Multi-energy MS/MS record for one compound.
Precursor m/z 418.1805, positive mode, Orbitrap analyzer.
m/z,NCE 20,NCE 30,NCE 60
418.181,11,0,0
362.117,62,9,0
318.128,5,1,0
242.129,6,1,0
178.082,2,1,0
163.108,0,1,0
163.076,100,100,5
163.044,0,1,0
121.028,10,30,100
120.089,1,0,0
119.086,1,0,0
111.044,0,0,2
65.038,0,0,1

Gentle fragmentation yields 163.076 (C10H11O2+) as the main ion, while stronger fragmentation makes 121.028 (C7H5O2+) the main ion.
adduct: [M+H]+
fragments: 362.117 C17H20N3O4S+; 163.076 C10H11O2+; 121.028 C7H5O2+
formula: C21H27N3O4S
name: autogramin-2
smiles: CC(C)(C)OC(=O)N1CCc2nc(NC(=O)c3ccc(OC(C)C)cc3)sc2C1
